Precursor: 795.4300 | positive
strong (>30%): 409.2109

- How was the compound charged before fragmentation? [2M+Na]+
- Neutral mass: 386.2206
- Neutral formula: C22H30N2O4
- Product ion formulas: 409.2109 C22H30N2NaO4+
- Instrument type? Bruker timsTOF Pro 2
- CE: 60 eV
- Collision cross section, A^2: 274.7
